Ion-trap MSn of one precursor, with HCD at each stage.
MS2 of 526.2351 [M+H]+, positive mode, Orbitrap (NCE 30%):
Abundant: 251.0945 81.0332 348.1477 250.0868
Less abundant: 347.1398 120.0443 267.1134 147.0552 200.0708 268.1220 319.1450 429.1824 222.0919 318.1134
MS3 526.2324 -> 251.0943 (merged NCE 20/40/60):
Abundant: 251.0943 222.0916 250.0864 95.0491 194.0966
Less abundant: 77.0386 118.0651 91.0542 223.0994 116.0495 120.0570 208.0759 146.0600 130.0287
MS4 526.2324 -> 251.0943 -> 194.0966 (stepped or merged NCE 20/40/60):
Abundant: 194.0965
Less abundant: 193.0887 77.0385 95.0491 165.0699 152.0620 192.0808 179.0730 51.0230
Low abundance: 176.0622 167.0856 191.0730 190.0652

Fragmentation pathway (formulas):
C31H32N3O5+ -(C15H19N2O3)-> C16H13NO2+ -(C2HO2)-> C14H12N+
1. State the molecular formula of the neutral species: C31H31N3O5
2. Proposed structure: c1ccc2c(c1)C(=O)N(Cc1ccco1)C(c1ccc(OC)c(COc3c(C)cc(NC(C)=O)cc3C)c1)N2
